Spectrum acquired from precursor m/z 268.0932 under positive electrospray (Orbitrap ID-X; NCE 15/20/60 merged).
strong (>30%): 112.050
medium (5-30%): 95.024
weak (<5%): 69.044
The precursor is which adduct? [M+H]+. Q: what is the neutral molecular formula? C11H13N3O5. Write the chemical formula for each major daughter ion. 112.050 C4H6N3O+; 95.024 C4H3N2O+; 69.044 C3H5N2+. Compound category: Nucleosides, nucleotides, and analogues > Pyrimidine nucleosides. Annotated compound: ethynylcytidine. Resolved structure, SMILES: C#CC1(O)C(CO)OC(n2ccc(N)nc2=O)C1O.
